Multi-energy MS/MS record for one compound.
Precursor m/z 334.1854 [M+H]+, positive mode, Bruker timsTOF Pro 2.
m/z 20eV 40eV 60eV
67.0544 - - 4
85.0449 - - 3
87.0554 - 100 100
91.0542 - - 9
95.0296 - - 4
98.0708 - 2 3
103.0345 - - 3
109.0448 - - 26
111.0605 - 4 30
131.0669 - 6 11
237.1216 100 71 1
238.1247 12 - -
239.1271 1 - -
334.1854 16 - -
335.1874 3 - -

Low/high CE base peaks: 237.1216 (C10H16F3N2O+) / 87.0554 (C3H7N2O+).
1. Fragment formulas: 237.1216 C10H16F3N2O+; 131.0669 C7H9F2+; 111.0605 C7H8F+; 109.0448 C7H6F+; 87.0554 C3H7N2O+
2. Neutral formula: C14H22F3N5O
3. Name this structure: 3-[2-(3-ethyl-4H-1,2,4-triazol-4-yl)ethyl]-1-[3-(trifluoromethyl)cyclohexyl]urea
4. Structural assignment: CCc1nncn1CCNC(=O)NC1CCCC(C(F)(F)F)C1
